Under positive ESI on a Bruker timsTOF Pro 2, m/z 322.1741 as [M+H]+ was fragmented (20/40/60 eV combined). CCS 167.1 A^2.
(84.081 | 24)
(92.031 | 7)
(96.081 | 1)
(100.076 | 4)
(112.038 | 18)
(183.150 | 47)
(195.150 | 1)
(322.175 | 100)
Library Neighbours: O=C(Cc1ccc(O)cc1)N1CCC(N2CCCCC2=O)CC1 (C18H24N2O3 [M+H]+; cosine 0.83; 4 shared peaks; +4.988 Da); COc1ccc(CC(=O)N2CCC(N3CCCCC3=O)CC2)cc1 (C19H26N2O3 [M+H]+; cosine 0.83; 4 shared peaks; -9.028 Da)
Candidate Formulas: C14H22F3N3O2 (+1.3 ppm), C17H24FN3S (-2.1 ppm), C11H24ClN7O2 (-3.7 ppm), C10H18F3N9 (+9.6 ppm); 27 CHNOPSFCl formulas within 10 ppm
Formula: C14H22F3N3O2
Smiles: O=C(CNCC(F)(F)F)N1CCCC(N2CCCCC2=O)C1
